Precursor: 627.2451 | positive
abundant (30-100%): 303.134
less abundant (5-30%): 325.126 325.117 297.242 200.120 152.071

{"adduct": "[2M+Na]+", "neutral_mass": "302.1267", "formula": "C16H18N2O4", "groups": "carboxylic acid; amide; benzene ring", "smiles": "O=C(Nc1cc(C(=O)O)ccc1C)c1nc(C(C)C)oc1C", "instrument": "Bruker timsTOF Pro 2", "collision_energy": "40 eV", "ccs": "245.3"}
